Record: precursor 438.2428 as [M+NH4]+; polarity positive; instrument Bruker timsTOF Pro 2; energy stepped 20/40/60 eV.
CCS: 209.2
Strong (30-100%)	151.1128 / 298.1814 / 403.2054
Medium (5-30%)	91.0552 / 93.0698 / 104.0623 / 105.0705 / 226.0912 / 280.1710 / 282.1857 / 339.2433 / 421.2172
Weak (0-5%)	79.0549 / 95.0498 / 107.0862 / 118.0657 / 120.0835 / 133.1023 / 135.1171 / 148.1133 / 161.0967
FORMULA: C22H32N2O4S
SMILES: CC(C)NS(=O)(=O)Cc1ccc(CNC(=O)C23CC4CC(CC(O)(C4)C2)C3)cc1
NAME: 3-hydroxy-N-[(4-{[(propan-2-yl)sulfamoyl]methyl}phenyl)methyl]adamantane-1-carboxamide
